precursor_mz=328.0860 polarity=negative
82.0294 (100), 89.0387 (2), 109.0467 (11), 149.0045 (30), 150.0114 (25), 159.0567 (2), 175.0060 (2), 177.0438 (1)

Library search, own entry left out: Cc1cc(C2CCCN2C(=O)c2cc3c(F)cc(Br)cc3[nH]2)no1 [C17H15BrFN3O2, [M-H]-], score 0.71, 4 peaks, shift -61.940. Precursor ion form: [M-H]-. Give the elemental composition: C17H16ClN3O2. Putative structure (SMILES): Cc1cc(C2CCCN2C(=O)c2[nH]c3ccccc3c2Cl)no1. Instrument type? Bruker timsTOF Pro 2. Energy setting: 60 eV. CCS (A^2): 176.1.
